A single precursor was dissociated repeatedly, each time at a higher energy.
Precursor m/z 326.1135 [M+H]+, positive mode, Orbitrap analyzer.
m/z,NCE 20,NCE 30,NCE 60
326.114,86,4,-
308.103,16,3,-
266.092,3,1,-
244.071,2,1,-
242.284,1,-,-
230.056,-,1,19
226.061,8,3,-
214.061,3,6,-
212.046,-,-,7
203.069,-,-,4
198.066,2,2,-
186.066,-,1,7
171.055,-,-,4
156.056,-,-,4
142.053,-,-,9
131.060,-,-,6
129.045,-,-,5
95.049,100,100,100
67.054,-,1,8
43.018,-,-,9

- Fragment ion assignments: 308.103 C17H14N3O3+, 230.056 C11H8N3O3+, 95.049 C6H7O+
- Formula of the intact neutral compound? C17H15N3O4
- Compound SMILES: Cc1ccc(CC(=O)Nc2cccc(-n3ccc(C(=O)O)n3)c2)o1
